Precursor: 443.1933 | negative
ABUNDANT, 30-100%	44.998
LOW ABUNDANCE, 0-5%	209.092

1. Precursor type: [M+HCOO]-
2. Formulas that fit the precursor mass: C11H24F2N10O4 (+0.2 ppm), C21H26N4O4 (-0.8 ppm), C20H34Cl2F2O (-1.0 ppm), C22H27FN4S (+2.6 ppm); 44 CHNOPSFCl formulas within 5 ppm
3. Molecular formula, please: C21H26N4O4
4. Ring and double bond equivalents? 11
5. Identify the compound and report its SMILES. o1cccc1C(CNC(=O)NCc1ccc(OC)c(OC)c1)n1nc(C)cc1C
6. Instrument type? Orbitrap ID-X
7. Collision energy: stepped or merged NCE 15/20/60
